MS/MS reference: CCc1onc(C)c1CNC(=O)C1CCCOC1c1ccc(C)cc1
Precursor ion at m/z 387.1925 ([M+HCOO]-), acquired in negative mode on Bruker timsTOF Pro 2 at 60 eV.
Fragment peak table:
mz,intensity,formula
80.050,20,C5H6N-
110.062,13,C6H8NO-
133.066,21,C9H9O-
175.111,100,C12H15O-
200.108,17,C13H14NO-
CCS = 199.8
